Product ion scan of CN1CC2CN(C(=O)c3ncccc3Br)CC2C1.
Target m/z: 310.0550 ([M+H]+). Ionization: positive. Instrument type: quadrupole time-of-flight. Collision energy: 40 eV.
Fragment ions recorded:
82.0659 4
94.0661 3
96.0814 8
110.0968 5
125.1079 6
153.1035 5
155.9447 100
157.9596 2
171.9762 3
173.9553 6
182.9555 4
183.9397 70
185.9556 22
196.9724 2
197.9556 3
212.9663 11
230.1286 3
249.0033 2
267.0137 2
310.0554 44
Ion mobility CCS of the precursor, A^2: 162.8
